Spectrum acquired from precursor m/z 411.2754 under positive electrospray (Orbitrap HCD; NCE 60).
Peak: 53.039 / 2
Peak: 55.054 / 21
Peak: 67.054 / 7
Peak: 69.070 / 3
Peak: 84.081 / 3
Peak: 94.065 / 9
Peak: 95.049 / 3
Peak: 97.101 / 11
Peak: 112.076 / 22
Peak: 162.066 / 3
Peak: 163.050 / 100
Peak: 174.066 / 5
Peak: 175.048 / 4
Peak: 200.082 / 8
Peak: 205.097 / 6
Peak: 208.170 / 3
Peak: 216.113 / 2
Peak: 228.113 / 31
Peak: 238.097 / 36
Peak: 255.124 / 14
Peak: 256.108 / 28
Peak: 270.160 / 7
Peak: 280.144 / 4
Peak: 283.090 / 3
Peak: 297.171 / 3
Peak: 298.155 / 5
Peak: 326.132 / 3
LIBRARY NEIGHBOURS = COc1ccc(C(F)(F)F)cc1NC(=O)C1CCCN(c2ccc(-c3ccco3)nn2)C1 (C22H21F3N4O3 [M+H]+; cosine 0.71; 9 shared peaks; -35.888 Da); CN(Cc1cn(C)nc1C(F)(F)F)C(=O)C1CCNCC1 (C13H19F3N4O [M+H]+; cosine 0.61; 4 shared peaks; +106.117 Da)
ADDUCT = [M+H]+
NEUTRAL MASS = 410.2682
CANDIDATE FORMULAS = C24H34N4O2 (-0.1 ppm), C16H36ClFN8O (-0.8 ppm), C24H42OS2 (+1.0 ppm), C22H39N2O3P (-4.2 ppm); 22 CHNOPSFCl formulas within 5 ppm
FORMULA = C24H34N4O2
PRECURSOR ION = C24H35N4O2+
SMILES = CCCOc1nc2ccccc2nc1N1CCCC(C(=O)NC2CCCCC2C)C1
